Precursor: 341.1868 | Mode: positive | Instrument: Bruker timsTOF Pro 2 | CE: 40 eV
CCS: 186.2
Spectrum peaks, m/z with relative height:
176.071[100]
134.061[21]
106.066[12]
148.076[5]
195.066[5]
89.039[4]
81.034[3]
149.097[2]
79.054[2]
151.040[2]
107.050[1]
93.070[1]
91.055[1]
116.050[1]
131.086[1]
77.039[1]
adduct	[M+H]+
neutral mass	340.1787
precursor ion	C20H25N2O3+
fragments	176.071 C10H10NO2+, 134.061 C8H8NO+, 106.066 C7H8N+
formula	C20H24N2O3
rdbe	10
groups	amide; benzene ring; piperidine; furan
smiles	CC(=O)NCc1ccc(C(=O)N2CCC(C)CC2c2ccco2)cc1
name	N-({4-[2-(furan-2-yl)-4-methylpiperidine-1-carbonyl]phenyl}methyl)acetamide
